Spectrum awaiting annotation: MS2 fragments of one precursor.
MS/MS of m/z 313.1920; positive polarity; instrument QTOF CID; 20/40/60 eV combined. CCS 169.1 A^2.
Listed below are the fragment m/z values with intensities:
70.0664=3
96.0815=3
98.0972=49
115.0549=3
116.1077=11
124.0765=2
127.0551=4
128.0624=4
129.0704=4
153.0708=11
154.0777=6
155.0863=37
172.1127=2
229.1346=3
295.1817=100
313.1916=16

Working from [M+H]+: M = 313.1920 - 1.0073 = 312.1847 Da.
Formula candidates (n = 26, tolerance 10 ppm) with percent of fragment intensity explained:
C10H26FN6O2P +2.7 ppm, 92%
C19H24N2O2 +3.0 ppm, 99%
C9H22F2N8O2 +4.3 ppm, 93%
C11H28N4O4S +5.1 ppm, 89%
C12H21FN8O +8.0 ppm, 77%
On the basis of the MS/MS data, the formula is C19H24N2O2 (+3.0 ppm; 9 rings and double bonds).
Diagnostic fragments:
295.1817 C19H23N2O+, loss of water (H2O)
155.0863 C12H11+, loss of C7H14N2O2
154.0777 C12H10+, loss of C7H15N2O2
153.0708 C12H9+, loss of C7H16N2O2
129.0704 C10H9+, loss of C9H16N2O2
128.0624 C10H8+, loss of C9H17N2O2
127.0551 C10H7+, loss of C9H18N2O2
116.1077 C6H14NO+, loss of C13H11NO
98.0972 C6H12N+, loss of C13H13NO2
Our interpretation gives 3-{[1-(hydroxymethyl)cyclopropyl]methyl}-3-methyl-1-[2-(naphthalen-1-yl)ethyl]urea (C19H24N2O2): CN(CC1(CO)CC1)C(=O)NCCc1cccc2ccccc12
